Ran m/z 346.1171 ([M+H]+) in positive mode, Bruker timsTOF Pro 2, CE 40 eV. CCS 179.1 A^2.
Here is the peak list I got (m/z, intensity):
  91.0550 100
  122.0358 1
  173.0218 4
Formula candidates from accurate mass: C18H14F3N3O (+2.7 ppm), C13H21ClN5O2P (-6.7 ppm), C18H20ClN3S (+9.2 ppm); 74 CHNOPSFCl formulas within 10 ppm. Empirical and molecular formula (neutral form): C18H14F3N3O. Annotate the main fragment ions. 173.0218 C8H4F3O+. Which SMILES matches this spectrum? O=C(Nc1ccnn1Cc1ccccc1)c1cccc(C(F)(F)F)c1.
